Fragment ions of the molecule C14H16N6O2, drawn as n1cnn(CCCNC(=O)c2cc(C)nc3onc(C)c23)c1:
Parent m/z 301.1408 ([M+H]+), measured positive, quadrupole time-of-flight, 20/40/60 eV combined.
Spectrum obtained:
78.0337 18
84.0554 25
100.0760 14
106.0292 30
110.0712 15
147.0559 30
175.0504 73
232.1082 100
CCS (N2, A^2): 177.6
